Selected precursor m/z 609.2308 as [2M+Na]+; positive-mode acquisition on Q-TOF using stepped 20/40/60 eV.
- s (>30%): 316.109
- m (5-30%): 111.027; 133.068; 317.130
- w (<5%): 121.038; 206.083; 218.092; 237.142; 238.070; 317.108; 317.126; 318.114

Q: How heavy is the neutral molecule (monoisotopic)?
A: 293.1198
Q: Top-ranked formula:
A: C14H19N3O2S
Q: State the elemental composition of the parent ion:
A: C28H38N6NaO4S2+
Q: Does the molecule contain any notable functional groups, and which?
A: amide; tertiary amine; thiophene
Q: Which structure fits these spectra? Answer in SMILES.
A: Cc1cc(NC(=O)C(C)N(C)Cc2ccc(C)s2)on1
Q: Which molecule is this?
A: N-(3-methyl-1,2-oxazol-5-yl)-2-{methyl[(5-methylthiophen-2-yl)methyl]amino}propanamide
